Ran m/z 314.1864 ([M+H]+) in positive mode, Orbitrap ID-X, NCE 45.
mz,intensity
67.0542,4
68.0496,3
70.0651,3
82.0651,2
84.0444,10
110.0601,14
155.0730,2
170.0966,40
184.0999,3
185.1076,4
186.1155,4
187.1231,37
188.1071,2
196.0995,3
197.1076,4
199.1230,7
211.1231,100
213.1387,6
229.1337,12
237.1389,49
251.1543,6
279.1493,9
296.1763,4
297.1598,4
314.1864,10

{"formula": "C18H23N3O2", "smiles": "Cc1cc(C)c2ccnc(N3CC(O)C(CC(N)=O)C3)c2c1C"}
